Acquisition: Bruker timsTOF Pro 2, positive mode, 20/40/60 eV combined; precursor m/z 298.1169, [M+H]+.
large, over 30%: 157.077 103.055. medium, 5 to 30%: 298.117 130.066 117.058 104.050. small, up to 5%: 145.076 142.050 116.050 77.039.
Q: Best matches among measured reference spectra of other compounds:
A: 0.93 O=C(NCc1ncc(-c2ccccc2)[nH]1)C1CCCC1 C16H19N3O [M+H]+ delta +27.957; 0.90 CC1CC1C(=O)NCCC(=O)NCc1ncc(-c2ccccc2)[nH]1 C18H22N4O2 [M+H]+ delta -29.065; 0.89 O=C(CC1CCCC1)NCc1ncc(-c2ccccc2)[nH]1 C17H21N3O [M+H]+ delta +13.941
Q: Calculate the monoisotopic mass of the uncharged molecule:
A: 297.1089
Q: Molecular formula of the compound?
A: C14H14F3N3O
Q: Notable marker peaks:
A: 77.039 = phenyl
Q: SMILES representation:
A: CN(Cc1nc(-c2ccccc2)c[nH]1)C(=O)CC(F)(F)F
